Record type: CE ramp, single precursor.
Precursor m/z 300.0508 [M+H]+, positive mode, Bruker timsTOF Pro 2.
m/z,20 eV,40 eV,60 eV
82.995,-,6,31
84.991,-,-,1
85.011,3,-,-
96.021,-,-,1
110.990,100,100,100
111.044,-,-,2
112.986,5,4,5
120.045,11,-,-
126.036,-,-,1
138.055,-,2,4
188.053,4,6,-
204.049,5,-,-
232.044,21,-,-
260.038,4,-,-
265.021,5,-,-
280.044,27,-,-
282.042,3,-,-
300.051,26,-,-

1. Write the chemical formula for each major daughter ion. 280.044 C13H11FNO3S+, 120.045 C7H6NO+, 110.990 C5H3OS+, 82.995 C4H3S+
2. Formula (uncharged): C13H11F2NO3S
3. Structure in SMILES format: COc1ccc(NC(=O)c2ccsc2)cc1OC(F)F
